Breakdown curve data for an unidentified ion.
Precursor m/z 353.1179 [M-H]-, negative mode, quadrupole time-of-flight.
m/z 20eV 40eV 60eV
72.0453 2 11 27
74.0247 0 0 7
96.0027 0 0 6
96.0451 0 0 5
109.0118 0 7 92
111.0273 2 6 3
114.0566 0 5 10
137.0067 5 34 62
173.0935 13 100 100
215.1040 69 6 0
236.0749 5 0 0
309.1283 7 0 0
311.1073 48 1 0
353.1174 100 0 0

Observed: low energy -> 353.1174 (C16H21N2O5S-) base peak; high energy -> 173.0935 (C7H13N2O3-) base peak.
1. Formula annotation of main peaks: 311.1073 C14H19N2O4S-; 215.1040 C9H15N2O4-; 173.0935 C7H13N2O3-; 137.0067 C7H5OS-; 109.0118 C6H5S-; 72.0453 C3H6NO-
2. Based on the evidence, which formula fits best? C16H22N2O5S
3. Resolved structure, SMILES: CC(=O)N(CC(=O)O)CC1CN(C(=O)Cc2ccc(C)s2)CCO1
